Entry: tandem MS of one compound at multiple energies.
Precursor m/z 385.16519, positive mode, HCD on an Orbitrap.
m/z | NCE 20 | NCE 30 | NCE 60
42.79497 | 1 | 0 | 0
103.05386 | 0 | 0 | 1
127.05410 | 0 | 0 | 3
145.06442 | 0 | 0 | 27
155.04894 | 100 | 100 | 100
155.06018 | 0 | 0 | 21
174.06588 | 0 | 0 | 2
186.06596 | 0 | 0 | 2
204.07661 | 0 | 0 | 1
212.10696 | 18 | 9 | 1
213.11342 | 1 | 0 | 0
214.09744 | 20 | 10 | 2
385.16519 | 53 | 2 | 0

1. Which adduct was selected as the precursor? [M+H]+
2. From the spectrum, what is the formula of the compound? C23H20N4O2
3. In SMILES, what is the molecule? O=C(NCCCn1nc(-c2ccncc2)ccc1=O)c1ccc2ccccc2c1
